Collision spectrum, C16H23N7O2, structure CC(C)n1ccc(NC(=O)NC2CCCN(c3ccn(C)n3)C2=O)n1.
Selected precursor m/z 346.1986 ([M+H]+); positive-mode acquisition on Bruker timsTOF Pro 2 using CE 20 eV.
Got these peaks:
346.199: 11 C16H24N7O2+
221.104: 16 C10H13N4O2+
195.125: 100 C9H15N4O+
177.114: 9 C9H13N4+
152.083: 44 C7H10N3O+
150.103: 9 C8H12N3+
126.104: 12 C6H12N3+
110.036: 5 C4H4N3O+
CCS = 185.6
